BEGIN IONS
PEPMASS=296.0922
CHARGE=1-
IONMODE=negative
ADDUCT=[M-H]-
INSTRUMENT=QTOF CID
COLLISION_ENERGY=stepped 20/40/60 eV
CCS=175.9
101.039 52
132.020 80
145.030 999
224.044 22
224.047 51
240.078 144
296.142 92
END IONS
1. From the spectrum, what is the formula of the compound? C17H15NO4
2. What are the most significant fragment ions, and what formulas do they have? 145.030 C9H5O2-, 101.039 C8H5-
3. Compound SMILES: Cc1ccc(C(C)NC(=O)c2cc(=O)c3ccccc3o2)o1
